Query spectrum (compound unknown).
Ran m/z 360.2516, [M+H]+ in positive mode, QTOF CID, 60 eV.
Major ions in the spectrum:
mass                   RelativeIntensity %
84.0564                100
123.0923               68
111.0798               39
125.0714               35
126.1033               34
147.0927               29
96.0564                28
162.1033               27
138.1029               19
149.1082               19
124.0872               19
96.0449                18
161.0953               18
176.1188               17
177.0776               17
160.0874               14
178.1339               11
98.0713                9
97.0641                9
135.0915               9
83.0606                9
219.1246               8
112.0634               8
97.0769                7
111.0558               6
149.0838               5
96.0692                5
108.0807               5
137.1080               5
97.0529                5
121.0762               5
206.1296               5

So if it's [M+H]+, the molecule itself is 360.2516 - 1.0073 = 359.2443 Da.
Searched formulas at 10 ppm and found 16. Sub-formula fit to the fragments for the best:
C15H30FN7O2 -0.5 ppm, 81%
C16H34N5O2P -1.9 ppm, 81%
C18H29N7O +2.7 ppm, 100%
C17H33N3O5 +6.4 ppm, 74%
C15H33N7OS -6.7 ppm, 77%
The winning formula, C18H29N7O, shows a +2.7 ppm deviation and RDBE 8.
My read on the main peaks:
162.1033 C9H12N3+, loss of C9H18N4O
149.1082 C9H13N2+, loss of C9H17N5O
147.0927 C9H11N2+, loss of C9H19N5O
138.1029 C7H12N3+, loss of C11H18N4O
126.1033 C6H12N3+, loss of C12H18N4O
125.0714 C6H9N2O+, loss of C12H21N5
123.0923 C7H11N2+, loss of C11H19N5O
96.0564 C4H6N3+, loss of C14H24N4O
84.0564 C3H6N3+, loss of C15H24N4O
Fragment-to-structure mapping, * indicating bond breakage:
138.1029 *Cc1nnc(C)n1CCC
126.1033 *c1nnc(C)n1CCC
125.0714 *CNC1CC(=O)N(C)C1*
123.0923 *C(*)c1c(C)nn(C)c1C
So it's CCCn1c(C)nnc1CNC1CC(=O)N(C)C1c1c(C)nn(C)c1C, which fits C18H29N7O.
